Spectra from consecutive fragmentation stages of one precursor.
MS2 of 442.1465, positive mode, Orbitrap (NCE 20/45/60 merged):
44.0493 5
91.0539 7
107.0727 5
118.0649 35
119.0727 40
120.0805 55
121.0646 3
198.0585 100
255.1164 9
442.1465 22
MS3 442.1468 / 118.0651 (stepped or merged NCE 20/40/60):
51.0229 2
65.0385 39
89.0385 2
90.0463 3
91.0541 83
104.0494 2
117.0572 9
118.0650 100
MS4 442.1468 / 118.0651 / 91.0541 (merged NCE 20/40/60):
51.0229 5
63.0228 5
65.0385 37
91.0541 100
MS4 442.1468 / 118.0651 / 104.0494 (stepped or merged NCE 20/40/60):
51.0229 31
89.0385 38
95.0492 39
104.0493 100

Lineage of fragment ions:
C19H28N3O5S2+, minus C11H20N2O5S2 gives C8H8N+, minus CHN gives C7H7+
C19H28N3O5S2+, minus C11H20N2O5S2 gives C8H8N+, minus CH2 gives C7H6N+
Question: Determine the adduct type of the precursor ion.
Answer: [M+H]+
Question: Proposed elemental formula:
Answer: C19H27N3O5S2
Question: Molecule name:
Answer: Dofetilide
Question: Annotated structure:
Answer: CN(CCOc1ccc(NS(C)(=O)=O)cc1)CCc1ccc(NS(C)(=O)=O)cc1
